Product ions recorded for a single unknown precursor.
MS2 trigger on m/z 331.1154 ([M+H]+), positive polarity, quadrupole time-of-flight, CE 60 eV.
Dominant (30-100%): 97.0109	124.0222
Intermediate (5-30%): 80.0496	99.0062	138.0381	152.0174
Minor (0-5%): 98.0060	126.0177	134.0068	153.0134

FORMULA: C14H22N2O3S2
SMILES: CC(C)(C)N(CCS(C)(=O)=O)C(=O)c1scnc1C1CC1
